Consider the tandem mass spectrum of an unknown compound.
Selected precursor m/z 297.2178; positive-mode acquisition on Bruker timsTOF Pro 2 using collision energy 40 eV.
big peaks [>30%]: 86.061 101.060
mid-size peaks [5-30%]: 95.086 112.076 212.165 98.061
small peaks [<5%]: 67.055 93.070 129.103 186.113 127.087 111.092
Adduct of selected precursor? [M+H]+. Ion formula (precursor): C16H29N2O3+. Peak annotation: 212.165 C12H22NO2+; 112.076 C6H10NO+; 101.060 C5H9O2+; 98.061 C5H8NO+; 95.086 C7H11+; 86.061 C4H8NO+; 67.055 C5H7+. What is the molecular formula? C16H28N2O3. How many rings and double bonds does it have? 4. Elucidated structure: COC(=O)CCCN1CCN(C(C)=O)C2(CCCCC2)C1. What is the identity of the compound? methyl 4-{1-acetyl-1,4-diazaspiro[5.5]undecan-4-yl}butanoate.
